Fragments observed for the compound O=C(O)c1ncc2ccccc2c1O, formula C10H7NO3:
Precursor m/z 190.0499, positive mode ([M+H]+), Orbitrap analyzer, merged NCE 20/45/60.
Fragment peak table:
89.038 63
116.049 47 C8H6N+
128.049 5 C9H6N+
132.044 3
134.060 4
144.045 3 C9H6NO+
146.060 6 C9H8NO+
162.055 58 C9H8NO2+
172.039 6 C10H6NO2+
190.050 100 C10H8NO3+
